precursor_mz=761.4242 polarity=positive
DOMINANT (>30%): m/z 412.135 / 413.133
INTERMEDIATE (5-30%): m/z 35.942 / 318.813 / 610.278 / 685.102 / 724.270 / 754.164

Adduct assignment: [2M+H]+. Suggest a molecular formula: C23H28N2O3. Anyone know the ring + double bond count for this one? 11. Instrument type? Bruker timsTOF Pro 2. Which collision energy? 40 eV. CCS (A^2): 278.6.
